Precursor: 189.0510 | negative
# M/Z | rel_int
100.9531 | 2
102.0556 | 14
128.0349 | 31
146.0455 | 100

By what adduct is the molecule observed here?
[M-H]-
So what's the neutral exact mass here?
190.0590
Formula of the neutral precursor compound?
C6H10N2O5
Superclass/class:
Amino acids, peptides, and analogues
Putative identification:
Carglumic acid
Any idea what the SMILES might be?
NC(=O)NC(CCC(=O)O)C(=O)O
Known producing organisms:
Homo sapiens, Caenorhabditis elegans
Instrument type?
Orbitrap ID-X
Collision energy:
20% (normalized)
